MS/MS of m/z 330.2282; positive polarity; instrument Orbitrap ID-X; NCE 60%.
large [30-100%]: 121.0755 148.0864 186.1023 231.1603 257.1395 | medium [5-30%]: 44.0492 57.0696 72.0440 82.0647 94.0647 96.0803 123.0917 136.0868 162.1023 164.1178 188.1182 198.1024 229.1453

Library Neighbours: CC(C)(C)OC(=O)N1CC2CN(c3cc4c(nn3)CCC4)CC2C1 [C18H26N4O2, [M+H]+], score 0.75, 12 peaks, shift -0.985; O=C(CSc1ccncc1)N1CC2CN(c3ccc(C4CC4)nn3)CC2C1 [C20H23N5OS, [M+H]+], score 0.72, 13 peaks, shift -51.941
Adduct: [M+H]+
Formula: C18H27N5O
Smiles: CC(C)(C)NC(=O)N1CC2CN(c3ccc(C4CC4)nn3)CC2C1
